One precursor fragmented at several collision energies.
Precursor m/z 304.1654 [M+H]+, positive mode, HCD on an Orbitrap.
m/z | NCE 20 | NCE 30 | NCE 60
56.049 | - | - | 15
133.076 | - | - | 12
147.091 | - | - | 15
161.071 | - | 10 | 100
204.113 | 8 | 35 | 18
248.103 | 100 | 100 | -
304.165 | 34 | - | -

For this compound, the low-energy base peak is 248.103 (C12H14N3O3+) and the high-energy base peak is 161.071 (C9H9N2O+).
1. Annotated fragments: 248.103 C12H14N3O3+; 204.113 C11H14N3O+; 161.071 C9H9N2O+; 147.091 C9H11N2+; 133.076 C8H9N2+; 56.049 C3H6N+
2. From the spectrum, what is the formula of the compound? C16H21N3O3
3. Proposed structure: CC(C)(C)OC(=O)N1CCC2(CC1)C(=O)Nc1ncccc12
